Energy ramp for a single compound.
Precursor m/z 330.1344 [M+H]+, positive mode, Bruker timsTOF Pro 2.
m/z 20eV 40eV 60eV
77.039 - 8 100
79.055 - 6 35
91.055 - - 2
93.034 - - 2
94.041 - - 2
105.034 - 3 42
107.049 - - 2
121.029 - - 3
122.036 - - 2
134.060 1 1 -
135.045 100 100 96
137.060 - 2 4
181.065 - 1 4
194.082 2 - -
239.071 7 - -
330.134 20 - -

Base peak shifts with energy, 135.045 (C8H7O2+) first, then 77.039 (C6H5+) at the top of the ramp.
Q: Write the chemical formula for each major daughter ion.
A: 135.045 C8H7O2+; 105.034 C7H5O+; 79.055 C6H7+; 77.039 C6H5+
Q: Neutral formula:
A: C18H19NO5
Q: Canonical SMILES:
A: COC(=O)C(c1cccc(O)c1)N(C)Cc1cccc2c1OCO2
